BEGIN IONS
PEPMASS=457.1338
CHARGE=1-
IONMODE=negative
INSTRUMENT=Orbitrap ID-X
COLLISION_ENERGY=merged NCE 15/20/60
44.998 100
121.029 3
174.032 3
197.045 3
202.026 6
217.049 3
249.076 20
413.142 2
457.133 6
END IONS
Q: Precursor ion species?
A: [M+HCOO]-
Q: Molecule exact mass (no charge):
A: 412.1369
Q: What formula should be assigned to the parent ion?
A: C20H25O12-
Q: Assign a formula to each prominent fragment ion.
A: 249.076 C13H13O5-, 202.026 C11H6O4-, 44.998 CHO2-
Q: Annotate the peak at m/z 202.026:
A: C11H6O4-
Q: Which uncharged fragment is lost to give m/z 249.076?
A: C7H12O7
Q: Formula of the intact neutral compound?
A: C19H24O10
Q: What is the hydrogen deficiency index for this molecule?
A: 8
Q: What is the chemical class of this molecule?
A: Organooxygen compounds / Carbohydrates and carbohydrate conjugates
Q: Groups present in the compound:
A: ester; alcohol; methoxy; glycoside; benzene ring; furan
Q: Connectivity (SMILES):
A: COC(=O)CCc1cc2ccoc2c(OC)c1OC1OC(CO)C(O)C(O)C1O
Q: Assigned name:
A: Cnidioside B methyl ester
